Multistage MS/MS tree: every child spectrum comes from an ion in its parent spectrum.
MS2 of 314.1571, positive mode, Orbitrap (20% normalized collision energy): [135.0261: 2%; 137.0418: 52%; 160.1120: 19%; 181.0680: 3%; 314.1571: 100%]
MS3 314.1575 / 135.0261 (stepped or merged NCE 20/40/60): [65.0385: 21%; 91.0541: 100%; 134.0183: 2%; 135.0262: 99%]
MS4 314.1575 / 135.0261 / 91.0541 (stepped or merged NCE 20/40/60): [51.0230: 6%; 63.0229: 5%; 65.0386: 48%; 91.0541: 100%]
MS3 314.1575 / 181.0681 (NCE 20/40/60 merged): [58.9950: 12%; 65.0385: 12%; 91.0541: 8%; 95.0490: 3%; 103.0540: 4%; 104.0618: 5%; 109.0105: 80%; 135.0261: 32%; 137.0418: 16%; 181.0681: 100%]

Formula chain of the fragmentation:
C19H24NOS+, minus C11H17NO gives C8H7S+, minus CS gives C7H7+
C19H24NOS+, minus C9H11N gives C10H13OS+
What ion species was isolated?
[M+H]+
Which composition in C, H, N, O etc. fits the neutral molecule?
C19H23NOS
Proposed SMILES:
c1ccc(SCCOCCN2CCc3ccccc3C2)cc1
